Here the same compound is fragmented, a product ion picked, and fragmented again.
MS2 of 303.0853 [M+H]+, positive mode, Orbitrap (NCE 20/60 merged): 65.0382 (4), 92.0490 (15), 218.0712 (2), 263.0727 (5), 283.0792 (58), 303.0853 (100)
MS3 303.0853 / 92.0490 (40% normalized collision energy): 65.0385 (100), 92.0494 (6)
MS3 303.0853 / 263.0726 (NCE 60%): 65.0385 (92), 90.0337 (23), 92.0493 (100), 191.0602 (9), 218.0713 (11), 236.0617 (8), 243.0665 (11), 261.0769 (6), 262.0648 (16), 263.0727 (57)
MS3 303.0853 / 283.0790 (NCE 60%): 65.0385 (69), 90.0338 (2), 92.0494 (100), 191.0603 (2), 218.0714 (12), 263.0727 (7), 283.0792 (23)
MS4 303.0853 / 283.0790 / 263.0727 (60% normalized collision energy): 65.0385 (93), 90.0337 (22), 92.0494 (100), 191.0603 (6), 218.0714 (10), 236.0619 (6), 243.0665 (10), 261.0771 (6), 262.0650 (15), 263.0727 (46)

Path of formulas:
C15H10F3N4+, minus F2H2 gives C15H8FN4+
C15H10F3N4+, minus FH gives C15H9F2N4+, minus FH gives C15H8FN4+
Determine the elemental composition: C15H9F3N4. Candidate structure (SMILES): FC(F)(F)c1nc2ccc(-c3nc4ccccc4[nH]3)cc2[nH]1.
